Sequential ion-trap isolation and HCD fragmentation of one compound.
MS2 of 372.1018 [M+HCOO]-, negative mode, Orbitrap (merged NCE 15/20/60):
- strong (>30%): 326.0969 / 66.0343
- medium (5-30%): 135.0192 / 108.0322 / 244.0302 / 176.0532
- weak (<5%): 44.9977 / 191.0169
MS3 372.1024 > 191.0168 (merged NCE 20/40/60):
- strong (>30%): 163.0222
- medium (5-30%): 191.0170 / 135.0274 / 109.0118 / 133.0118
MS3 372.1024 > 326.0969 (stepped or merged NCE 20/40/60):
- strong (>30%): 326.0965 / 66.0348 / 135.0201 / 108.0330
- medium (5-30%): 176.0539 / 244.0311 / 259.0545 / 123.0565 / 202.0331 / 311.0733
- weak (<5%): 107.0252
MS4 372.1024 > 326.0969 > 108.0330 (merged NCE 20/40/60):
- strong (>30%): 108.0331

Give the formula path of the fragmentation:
C18H18N3O4S- -(CH2O2)-> C17H16N3O2S- -(C12H12NOS)-> C5H4N2O-
Formula: C17H17N3O2S
Smiles: c1cc(NC(=O)CC(c2ccsc2)n2cccc2)cnc1OC
